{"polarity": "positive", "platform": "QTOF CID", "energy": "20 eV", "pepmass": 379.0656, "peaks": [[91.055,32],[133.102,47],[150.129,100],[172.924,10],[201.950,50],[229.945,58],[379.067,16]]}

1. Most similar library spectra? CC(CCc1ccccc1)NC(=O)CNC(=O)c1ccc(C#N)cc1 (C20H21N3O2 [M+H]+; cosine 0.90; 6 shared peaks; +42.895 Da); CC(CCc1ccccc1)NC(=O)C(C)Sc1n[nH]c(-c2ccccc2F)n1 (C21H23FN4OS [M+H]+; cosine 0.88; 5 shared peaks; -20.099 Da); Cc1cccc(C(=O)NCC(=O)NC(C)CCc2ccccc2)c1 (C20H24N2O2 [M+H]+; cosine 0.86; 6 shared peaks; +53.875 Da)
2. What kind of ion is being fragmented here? [M+H]+
3. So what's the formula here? C17H19BrN2O3
4. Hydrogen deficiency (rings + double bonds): 9
5. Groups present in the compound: amide, benzene ring, furan, aryl bromide
6. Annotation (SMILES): CCC(CNC(=O)CNC(=O)c1ccc(Br)o1)c1ccccc1
